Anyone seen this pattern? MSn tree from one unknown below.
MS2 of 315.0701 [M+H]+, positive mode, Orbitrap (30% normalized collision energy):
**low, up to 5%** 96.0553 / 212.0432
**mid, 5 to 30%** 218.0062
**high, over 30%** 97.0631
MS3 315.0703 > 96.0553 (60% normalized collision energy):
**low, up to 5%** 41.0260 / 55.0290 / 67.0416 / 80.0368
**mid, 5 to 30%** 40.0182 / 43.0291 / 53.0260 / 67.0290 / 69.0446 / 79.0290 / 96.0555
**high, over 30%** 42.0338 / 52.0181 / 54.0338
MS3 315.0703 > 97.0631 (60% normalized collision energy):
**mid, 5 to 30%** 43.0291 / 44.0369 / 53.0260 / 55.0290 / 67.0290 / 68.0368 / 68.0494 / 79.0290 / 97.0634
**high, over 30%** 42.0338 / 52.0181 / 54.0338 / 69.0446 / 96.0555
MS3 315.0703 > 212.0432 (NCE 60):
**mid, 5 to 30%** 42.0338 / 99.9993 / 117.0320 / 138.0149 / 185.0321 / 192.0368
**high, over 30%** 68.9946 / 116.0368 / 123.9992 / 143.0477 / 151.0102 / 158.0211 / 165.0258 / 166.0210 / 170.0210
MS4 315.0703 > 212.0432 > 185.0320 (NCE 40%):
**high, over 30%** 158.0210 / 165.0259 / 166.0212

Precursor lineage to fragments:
C12H10F3N4O3+ -(C8H4F3NO3)-> C4H6N3+
C12H10F3N4O3+ -(C8H3F3NO3)-> C4H7N3+
{"formula": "C12H9F3N4O3", "smiles": "Cn1ccc(NC(=O)c2ccc(C(F)(F)F)cc2[N+](=O)[O-])n1", "name": "N-(1-methyl-1H-pyrazol-3-yl)-2-nitro-4-(trifluoromethyl)benzamide"}
